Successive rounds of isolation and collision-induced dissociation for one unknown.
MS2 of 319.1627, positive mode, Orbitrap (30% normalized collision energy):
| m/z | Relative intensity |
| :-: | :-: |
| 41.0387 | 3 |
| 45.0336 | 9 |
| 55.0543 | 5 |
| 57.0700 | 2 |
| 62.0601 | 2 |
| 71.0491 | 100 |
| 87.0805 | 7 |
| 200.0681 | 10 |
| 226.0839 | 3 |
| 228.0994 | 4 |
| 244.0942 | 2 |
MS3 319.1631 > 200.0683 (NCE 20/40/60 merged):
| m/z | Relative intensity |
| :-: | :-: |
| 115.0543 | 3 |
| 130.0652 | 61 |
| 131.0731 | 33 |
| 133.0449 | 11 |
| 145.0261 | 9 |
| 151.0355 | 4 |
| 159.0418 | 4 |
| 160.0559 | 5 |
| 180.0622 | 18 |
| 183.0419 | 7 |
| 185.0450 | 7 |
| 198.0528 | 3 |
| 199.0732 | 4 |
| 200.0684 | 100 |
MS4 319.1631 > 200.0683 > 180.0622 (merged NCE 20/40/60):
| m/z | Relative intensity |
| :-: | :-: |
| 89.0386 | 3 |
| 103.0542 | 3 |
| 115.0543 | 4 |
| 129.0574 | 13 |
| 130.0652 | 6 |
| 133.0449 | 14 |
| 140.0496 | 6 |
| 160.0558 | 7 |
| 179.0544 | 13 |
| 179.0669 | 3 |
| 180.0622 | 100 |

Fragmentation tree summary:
C15H22F3N2O2+ -(C5H13NO2)-> C10H9F3N+ -(FH)-> C10H8F2N+
1. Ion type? [M+H]+
2. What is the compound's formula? C15H21F3N2O2
3. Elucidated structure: COCCCCC(=NOCCN)c1ccc(C(F)(F)F)cc1
4. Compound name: fluvoxamine
